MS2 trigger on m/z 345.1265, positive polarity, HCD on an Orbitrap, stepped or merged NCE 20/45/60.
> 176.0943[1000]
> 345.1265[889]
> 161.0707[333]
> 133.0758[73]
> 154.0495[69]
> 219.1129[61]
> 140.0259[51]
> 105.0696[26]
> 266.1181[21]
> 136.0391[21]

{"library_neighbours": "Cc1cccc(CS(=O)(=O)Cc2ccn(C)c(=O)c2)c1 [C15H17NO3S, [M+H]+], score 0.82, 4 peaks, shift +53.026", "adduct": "[M+H]+", "formula": "C18H20N2O3S", "precursor_ion": "C18H21N2O3S+", "rdbe": "10", "smiles": "O=S(=O)(Cc1cccc(C)c1)Nc1ccc2c(c1)CCC(=O)N2C"}
